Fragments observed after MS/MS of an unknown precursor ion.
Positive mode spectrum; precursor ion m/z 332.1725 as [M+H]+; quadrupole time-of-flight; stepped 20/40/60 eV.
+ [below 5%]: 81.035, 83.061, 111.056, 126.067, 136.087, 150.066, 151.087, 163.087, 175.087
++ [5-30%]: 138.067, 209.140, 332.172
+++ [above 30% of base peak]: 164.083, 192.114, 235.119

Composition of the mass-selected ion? C16H22N5O3+. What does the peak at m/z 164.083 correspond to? C8H10N3O+. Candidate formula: C16H21N5O3. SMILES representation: C1C(NC(=O)NCc2ccoc2)CCCN1c1nccn(C)c1=O.
